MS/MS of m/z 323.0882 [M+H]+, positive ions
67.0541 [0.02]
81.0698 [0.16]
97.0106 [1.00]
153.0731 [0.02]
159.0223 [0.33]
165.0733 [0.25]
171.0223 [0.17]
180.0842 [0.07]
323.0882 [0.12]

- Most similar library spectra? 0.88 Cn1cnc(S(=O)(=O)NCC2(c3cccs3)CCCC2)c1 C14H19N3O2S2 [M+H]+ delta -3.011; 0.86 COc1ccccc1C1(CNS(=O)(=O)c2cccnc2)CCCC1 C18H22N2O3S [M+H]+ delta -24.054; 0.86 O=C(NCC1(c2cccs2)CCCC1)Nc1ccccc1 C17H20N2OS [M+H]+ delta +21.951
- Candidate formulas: C15H18N2O2S2 (-0.1 ppm), C17H19ClO2S (+4.6 ppm), C23H11FO (+4.8 ppm); 43 CHNOPSFCl formulas within 5 ppm
- Formula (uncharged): C15H18N2O2S2
- Precursor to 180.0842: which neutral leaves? C5H5NO2S
- What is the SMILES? O=S(=O)(NCC1(c2ccsc2)CCCC1)c1cccnc1
- Instrument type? Orbitrap ID-X
- Energy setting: 30% (normalized)
